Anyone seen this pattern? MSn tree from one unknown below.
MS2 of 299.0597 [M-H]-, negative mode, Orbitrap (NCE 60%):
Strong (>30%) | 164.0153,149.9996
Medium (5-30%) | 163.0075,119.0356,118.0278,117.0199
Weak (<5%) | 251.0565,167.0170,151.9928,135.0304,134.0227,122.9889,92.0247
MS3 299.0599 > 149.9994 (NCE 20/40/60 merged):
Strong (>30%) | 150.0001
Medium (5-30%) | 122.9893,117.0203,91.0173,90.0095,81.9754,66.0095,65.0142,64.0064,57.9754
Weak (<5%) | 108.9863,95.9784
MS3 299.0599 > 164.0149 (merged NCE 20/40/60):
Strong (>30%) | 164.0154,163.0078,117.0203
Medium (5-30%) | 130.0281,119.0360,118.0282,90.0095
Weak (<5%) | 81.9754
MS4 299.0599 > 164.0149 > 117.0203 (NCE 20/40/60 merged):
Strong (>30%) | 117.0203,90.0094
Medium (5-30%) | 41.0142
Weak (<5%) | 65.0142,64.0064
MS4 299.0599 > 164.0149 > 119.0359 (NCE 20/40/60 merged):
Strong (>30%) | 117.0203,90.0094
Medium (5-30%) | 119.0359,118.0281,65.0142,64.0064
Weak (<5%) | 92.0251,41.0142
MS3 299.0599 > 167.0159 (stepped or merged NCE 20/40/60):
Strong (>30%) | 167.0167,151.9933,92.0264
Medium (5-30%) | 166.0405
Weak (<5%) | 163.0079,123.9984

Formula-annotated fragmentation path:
C14H11N4O2S- -(C9H9O2)-> C5H2N4S-
What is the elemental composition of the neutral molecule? C14H12N4O2S. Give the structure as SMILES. COc1ccc(C(=O)CSc2ncnc3nc[nH]c23)cc1.
